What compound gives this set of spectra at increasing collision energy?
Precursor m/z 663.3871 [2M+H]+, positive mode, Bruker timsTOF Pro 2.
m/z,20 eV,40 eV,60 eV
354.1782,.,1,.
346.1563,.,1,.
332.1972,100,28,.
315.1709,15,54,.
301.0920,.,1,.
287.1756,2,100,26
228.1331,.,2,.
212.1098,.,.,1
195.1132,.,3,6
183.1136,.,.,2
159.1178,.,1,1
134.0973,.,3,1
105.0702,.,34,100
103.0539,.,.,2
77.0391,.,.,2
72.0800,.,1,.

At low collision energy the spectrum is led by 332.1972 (C18H26N3O3+); at high energy, 105.0702 (C8H9+) takes over.
FRAGMENTS	332.1972 C18H26N3O3+, 315.1709 C18H23N2O3+, 287.1756 C17H23N2O2+, 105.0702 C8H9+
FORMULA	C18H25N3O3
SMILES	Cc1ccc(CN2CC(C(=O)NC(C(N)=O)C(C)C)CC2=O)cc1
NAME	3-methyl-2-({1-[(4-methylphenyl)methyl]-5-oxopyrrolidin-3-yl}formamido)butanamide
